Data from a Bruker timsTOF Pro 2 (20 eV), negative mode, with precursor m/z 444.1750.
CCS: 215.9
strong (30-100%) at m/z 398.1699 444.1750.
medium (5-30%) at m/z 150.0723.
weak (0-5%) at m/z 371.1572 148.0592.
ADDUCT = [M+HCOO]-
FORMULA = C22H23F2N3O2
NEUTRAL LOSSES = CH2O2 (formic acid from the adduct) to 398.1699
SMILES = O=C(NC1CCN(C(=O)c2ccccc2F)CC1)NC1CC1c1cccc(F)c1
